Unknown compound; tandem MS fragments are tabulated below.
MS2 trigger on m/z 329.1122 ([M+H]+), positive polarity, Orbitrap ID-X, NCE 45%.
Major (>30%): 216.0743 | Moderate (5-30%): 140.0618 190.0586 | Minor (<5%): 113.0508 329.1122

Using [M+H]+, the arithmetic 329.1122 - 1.0073 gives 328.1049 Da for M.
Formula: C13H12F4N6, -3.2 ppm, RDBE 9 (one of 32 candidates at 5 ppm).
Breaking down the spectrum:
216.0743 C9H9F3N3+, loss of C4H4FN3
190.0586 C7H7F3N3+, loss of C6H6FN3
140.0618 C6H7FN3+, loss of C7H6F3N3
The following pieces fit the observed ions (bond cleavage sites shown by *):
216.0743 *CCN(CC*)c1ccc(C(F)(F)F)nn1
Verdict: Fc1cncnc1N1CCN(c2ccc(C(F)(F)F)nn2)CC1 (formula C13H12F4N6).
